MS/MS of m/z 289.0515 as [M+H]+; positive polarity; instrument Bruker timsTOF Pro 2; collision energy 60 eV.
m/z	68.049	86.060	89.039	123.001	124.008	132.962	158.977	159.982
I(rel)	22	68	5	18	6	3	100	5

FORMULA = C12H14Cl2N2O2
GROUPS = amide; alcohol; secondary amine; benzene ring; pyrrolidine; aryl chloride
SMILES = O=C(NCc1c(Cl)cccc1Cl)C1CC(O)CN1
